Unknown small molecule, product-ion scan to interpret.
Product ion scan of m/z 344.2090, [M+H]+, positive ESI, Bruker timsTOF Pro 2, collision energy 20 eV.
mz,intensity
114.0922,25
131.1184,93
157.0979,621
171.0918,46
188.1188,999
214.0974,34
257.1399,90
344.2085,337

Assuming [M+H]+, what neutral mass results? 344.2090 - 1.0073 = 343.2017 Da.
10 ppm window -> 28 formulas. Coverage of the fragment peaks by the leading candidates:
C15H26FN5O3 -0.7 ppm, 91%
C9H27FN9O2P +2.3 ppm, 100%
C18H25N5O2 +2.6 ppm, 100%
C10H30ClN9S -4.7 ppm, 90%
C16H24F3N5 +9.7 ppm, 64%
Coverage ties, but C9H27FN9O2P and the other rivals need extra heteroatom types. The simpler C18H25N5O2 is right (+2.6 ppm; RDBE 9).
Here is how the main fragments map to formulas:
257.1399 C14H17N4O+, loss of morpholine (C4H9NO)
188.1188 C11H14N3+, loss of C7H12N2O2
171.0918 C11H11N2+, loss of C7H15N3O2
157.0979 C7H13N2O2+, loss of C11H13N3
131.1184 C6H15N2O+, loss of C12H11N3O
Proposed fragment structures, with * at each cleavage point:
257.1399 *CCNC(=O)NCCc1ccn(-c2ccccc2)n1
188.1188 *NCCc1ccn(-c2ccccc2)n1
171.0918 *CCc1ccn(-c2ccccc2)n1
157.0979 *C(=O)NCCN1CCOCC1
Compound: 1-[2-(morpholin-4-yl)ethyl]-3-[2-(1-phenyl-1H-pyrazol-3-yl)ethyl]urea. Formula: C18H25N5O2. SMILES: C(CNC(=O)NCCN1CCOCC1)c1ccn(-c2ccccc2)n1.
